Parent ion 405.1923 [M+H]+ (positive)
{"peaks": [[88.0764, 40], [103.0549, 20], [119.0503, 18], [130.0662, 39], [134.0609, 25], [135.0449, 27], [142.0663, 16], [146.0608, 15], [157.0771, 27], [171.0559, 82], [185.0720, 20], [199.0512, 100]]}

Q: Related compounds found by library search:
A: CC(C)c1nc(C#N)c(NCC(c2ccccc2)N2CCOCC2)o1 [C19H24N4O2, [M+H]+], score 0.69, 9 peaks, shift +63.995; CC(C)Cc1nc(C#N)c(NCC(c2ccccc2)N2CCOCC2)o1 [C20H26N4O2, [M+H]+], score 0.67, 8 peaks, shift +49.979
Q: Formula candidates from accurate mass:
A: C23H24N4O3 (+0.5 ppm), C21H29N2O4P (-3.6 ppm), C26H28O2S (+10.0 ppm); 119 CHNOPSFCl formulas within 10 ppm
Q: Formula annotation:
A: C23H24N4O3
Q: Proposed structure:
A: COc1ccc(-c2nc(C#N)c(NCC(c3ccccc3)N3CCOCC3)o2)cc1
Q: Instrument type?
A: Bruker timsTOF Pro 2
Q: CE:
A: 40 eV
Q: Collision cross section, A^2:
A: 204.2
